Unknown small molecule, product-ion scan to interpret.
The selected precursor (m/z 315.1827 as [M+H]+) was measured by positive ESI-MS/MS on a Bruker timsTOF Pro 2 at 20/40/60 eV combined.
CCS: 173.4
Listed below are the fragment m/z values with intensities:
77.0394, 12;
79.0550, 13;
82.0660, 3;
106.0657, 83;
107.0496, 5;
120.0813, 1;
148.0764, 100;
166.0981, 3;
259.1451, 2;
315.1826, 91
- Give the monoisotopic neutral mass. 314.1743
- Which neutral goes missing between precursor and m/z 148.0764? C8H13N3O
- What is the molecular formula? C17H22N4O2
- Substructures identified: amide; tertiary amine; benzene ring; piperidine
- Title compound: N-(3-{[4-(3-methyl-1,2,4-oxadiazol-5-yl)piperidin-1-yl]methyl}phenyl)acetamide
- Candidate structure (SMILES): n1oc(C2CCN(Cc3cccc(NC(C)=O)c3)CC2)nc1C
